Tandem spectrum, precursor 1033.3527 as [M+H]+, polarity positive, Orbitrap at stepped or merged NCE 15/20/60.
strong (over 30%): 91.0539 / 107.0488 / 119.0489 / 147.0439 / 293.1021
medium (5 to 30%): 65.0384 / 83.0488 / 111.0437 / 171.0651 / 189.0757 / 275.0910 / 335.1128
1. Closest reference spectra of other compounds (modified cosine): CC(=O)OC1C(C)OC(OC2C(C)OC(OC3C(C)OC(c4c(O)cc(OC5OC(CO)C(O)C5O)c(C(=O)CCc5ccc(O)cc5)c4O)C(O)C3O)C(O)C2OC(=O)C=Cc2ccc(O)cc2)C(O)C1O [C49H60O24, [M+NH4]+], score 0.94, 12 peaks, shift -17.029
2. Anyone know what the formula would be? C49H60O24
3. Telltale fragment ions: 147.0439 = coumaroyl acylium; 107.0488 = hydroxybenzyl; 91.0539 = benzyl/tropylium
4. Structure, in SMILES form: CC(=O)OC1C(OC2C(C)OC(Oc3cc(O)c(C4OCC(O)C(O)C4OC4OC(C)C(O)C(O)C4O)c(O)c3C(=O)CCc3ccc(O)cc3)C(OC(=O)C=Cc3ccc(O)cc3)C2O)OC(C)C(O)C1O
